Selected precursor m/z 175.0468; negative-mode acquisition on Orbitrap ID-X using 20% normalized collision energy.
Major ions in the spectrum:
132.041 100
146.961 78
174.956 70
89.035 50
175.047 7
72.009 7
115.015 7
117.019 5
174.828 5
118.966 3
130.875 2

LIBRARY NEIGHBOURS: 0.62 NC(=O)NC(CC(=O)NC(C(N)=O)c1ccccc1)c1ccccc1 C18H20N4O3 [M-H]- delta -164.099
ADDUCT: [M-H]-
FORMULA: C4H8N4O4
